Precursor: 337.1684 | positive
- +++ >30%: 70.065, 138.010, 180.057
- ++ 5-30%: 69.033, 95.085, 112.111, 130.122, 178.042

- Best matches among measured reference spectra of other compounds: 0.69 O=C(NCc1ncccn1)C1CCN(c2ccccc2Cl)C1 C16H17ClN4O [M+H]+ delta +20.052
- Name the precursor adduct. [M+H]+
- Which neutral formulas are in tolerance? C18H25ClN2O2 (+2.0 ppm), C16H24N4O2S (-2.6 ppm), C14H18F2N8 (-3.3 ppm), C13H26Cl2N6 (+4.5 ppm); 21 CHNOPSFCl formulas within 5 ppm
- Molecular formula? C18H25ClN2O2
- Fragment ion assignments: 180.057 C10H11ClN+, 138.010 C7H5ClN+, 70.065 C4H8N+
- Marker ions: 70.065 = pyrrolinium (proline/pyrrolidine immonium)
- Candidate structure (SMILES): CC(O)CC1CCCN1C(=O)C1CCN(c2ccccc2Cl)C1
- MS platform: Orbitrap ID-X
- Which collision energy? NCE 60%
